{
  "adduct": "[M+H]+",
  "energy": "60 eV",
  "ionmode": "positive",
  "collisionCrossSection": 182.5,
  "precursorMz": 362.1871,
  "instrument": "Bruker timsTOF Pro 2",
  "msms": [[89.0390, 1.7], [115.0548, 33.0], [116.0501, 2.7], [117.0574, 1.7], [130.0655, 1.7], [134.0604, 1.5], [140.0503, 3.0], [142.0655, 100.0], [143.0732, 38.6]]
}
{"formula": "C22H23N3O2", "smiles": "Cc1cc(C(=O)N2CCOCC2)ccc1NCc1cnc2ccccc2c1"}
